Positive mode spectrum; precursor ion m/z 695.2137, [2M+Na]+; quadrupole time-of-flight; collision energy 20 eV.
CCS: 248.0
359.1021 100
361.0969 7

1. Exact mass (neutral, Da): 336.1119
2. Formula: C14H19F3N2O2S
